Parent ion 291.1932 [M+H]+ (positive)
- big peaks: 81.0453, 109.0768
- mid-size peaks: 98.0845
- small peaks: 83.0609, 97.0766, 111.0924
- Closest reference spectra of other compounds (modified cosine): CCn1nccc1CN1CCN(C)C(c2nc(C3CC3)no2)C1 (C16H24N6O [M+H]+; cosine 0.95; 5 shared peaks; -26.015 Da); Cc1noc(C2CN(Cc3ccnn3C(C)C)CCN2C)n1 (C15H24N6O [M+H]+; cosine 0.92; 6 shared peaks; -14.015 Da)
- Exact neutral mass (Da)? 290.1855
- Molecular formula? C14H22N6O
- Annotate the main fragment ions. 111.0924 C6H11N2+; 109.0768 C6H9N2+; 98.0845 C5H10N2+; 81.0453 C4H5N2+
- Elucidated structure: CCn1nccc1CN1CCN(C)C(c2nc(C)no2)C1
- Which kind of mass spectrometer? Bruker timsTOF Pro 2
- Which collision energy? 40 eV
- Collision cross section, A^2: 165.8
